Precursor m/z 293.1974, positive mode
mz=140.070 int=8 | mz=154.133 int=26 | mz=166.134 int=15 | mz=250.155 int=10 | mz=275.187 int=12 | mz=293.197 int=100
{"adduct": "[M+H]+", "candidate_formulas": "C15H24N4O2 (+0.7 ppm), C8H24N10S (-1.7 ppm), C15H32OS2 (+2.3 ppm), C12H25FN4O3 (-3.2 ppm), C13H29N2O3P (-5.0 ppm); 6 CHNOPSFCl formulas within 5 ppm", "formula": "C15H24N4O2", "fragments": "275.187 C15H23N4O+, 250.155 C13H20N3O2+, 166.134 C9H16N3+, 154.133 C8H16N3+, 140.070 C7H10NO2+", "smiles": "n1c(NC(=O)C23CNCC2COC3)ccn1CCC(C)C", "instrument": "Orbitrap ID-X", "collision_energy": "NCE 20%"}
